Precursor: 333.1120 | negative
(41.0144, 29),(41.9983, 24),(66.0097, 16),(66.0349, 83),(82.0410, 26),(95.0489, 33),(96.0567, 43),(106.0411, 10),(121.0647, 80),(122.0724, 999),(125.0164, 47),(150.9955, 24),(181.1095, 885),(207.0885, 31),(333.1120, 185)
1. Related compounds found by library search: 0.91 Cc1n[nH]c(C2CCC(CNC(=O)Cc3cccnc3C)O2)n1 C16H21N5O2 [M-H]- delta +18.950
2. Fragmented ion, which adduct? [M-H]-
3. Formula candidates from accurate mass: C16H19ClN4O2 (-1.1 ppm), C19H20F2OS (-3.0 ppm), C13H19F5O4 (-3.2 ppm); 40 CHNOPSFCl formulas within 5 ppm
4. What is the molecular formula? C16H19ClN4O2
5. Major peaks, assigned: 207.0885 C9H11N4O2-, 181.1095 C8H13N4O-, 125.0164 C7H6Cl-, 122.0724 C6H8N3-, 121.0647 C6H7N3-, 96.0567 C4H6N3-, 95.0489 C4H5N3-, 66.0349 C4H4N-
6. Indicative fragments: 41.9983 = cyanate
7. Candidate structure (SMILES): Cc1nc(C2CCC(CNC(=O)Cc3ccccc3Cl)O2)n[nH]1
8. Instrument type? Orbitrap ID-X, MSn scans merged into one pseudo-MS2
9. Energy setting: merged NCE 20/30/40/60
